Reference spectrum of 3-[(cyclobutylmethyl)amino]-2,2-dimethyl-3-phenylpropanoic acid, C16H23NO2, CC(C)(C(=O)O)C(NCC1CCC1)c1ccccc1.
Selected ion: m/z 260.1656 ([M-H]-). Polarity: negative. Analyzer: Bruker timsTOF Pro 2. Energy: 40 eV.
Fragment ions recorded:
S, over 30%: 131.0856 87.0452 | M, 5 to 30%: 129.0696 120.0596 80.0515
CCS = 169.8
